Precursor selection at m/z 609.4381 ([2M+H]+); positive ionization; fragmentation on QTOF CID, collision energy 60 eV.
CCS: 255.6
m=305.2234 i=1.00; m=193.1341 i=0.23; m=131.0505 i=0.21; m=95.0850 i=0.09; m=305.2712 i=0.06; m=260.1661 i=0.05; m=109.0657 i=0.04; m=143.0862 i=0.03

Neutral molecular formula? C18H28N2O2
Q: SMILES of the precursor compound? CN(C)CCc1ccc(C(=O)NC2CCOC(C)(C)C2)cc1
